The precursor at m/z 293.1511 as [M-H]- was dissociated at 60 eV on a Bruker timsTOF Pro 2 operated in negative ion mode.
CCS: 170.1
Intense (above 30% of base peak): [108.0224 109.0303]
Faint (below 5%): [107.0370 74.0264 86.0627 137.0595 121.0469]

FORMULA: C15H22N2O4
FRAGMENTS: 109.0303 C6H5O2-; 108.0224 C6H4O2-
SMILES: CCOc1ccccc1OCC(=O)NCC(C)(C)C(N)=O
